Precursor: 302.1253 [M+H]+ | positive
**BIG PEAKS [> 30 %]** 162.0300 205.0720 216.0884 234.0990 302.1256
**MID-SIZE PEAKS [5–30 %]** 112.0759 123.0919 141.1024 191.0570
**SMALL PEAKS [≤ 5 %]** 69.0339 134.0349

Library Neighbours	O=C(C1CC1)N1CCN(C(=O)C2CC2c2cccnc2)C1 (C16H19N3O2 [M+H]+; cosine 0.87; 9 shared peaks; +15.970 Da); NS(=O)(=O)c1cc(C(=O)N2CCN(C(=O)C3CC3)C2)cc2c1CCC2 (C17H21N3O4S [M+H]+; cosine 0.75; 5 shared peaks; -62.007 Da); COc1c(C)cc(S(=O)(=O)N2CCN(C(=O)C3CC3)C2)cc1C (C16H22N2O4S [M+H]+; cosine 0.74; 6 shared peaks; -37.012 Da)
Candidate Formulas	C14H15N5O3 (+1.8 ppm), C10H20FNO8 (+2.4 ppm), C8H17F2N5O5 (-5.8 ppm), C9H21F2N5S2 (-8.7 ppm), C11H19N5O3S (-9.4 ppm); 33 CHNOPSFCl formulas within 10 ppm
Formula	C14H15N5O3
Groups	amide, pyridine, imidazole
Smiles	O=C(c1ccc2[nH]c(=O)[nH]c2n1)N1CCN(C(=O)C2CC2)C1
Name	5-(3-cyclopropanecarbonylimidazolidine-1-carbonyl)-1H,2H,3H-imidazo[4,5-b]pyridin-2-one
Instrument	Bruker timsTOF Pro 2
Collision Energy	20 eV
Ccs	166.6
